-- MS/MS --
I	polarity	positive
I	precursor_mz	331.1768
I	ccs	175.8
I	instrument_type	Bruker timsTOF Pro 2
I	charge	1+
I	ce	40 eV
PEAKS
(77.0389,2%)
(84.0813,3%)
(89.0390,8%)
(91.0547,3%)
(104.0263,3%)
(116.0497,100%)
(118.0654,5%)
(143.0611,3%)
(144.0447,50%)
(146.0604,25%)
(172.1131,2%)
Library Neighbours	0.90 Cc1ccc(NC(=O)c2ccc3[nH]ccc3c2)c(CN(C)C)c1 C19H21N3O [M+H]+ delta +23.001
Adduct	[M+H]+
Neutral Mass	330.1692
Formula	C17H22N4O3
Smiles	O1C(COC)CN(C(=O)c2ccccc2-n2ccnn2)CC1(C)C
